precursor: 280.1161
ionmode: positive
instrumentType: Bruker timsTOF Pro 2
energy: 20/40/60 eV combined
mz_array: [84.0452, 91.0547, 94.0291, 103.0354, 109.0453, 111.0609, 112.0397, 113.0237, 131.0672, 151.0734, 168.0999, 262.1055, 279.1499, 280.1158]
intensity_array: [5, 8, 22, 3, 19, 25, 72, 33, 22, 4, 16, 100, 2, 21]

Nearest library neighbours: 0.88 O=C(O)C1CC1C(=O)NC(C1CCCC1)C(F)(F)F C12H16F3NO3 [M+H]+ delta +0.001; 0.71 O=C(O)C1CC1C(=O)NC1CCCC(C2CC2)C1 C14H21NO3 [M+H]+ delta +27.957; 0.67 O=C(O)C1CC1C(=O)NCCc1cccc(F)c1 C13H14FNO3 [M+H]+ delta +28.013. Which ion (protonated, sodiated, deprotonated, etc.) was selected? [M+H]+. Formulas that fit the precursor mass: C9H17F4NO4 (-2.0 ppm), C12H16F3NO3 (+2.1 ppm), C18H17NS (+2.3 ppm), C10H13N7O3 (+3.0 ppm), C10H21N3O2S2 (+4.7 ppm); 19 CHNOPSFCl formulas within 10 ppm. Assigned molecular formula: C12H16F3NO3. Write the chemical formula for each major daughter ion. 262.1055 C12H15F3NO2+; 113.0237 C5H5O3+; 112.0397 C5H6NO2+. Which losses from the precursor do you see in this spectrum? H2O (water) to 262.1055. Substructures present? carboxylic acid, amide, trifluoromethyl. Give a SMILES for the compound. O=C(O)C1CC1C(=O)NC1CCCC(C(F)(F)F)C1.
